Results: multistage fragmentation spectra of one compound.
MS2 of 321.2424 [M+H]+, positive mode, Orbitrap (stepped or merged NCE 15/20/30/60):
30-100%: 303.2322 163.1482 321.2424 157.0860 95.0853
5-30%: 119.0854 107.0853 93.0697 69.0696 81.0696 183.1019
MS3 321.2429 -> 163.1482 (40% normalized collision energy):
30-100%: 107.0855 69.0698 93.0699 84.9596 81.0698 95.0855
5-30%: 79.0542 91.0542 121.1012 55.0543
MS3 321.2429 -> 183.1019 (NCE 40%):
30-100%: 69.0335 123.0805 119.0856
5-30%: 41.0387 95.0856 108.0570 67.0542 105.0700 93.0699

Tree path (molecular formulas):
C20H33O3+ -(C8H14O3)-> C12H19+
C20H33O3+ -(C10H18)-> C10H15O3+
Determine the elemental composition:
C20H32O3
Which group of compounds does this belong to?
Diterpenoids
Inferred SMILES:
CC1=CCC2C(C)(C)CCCC2(C)C12CCC(C)(CC(=O)O)O2
Annotated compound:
Grindelic acid
What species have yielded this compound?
Grindelia hirsutula, Grindelia squarrosa, Grindelia nana, Grindelia camporum and 7 more
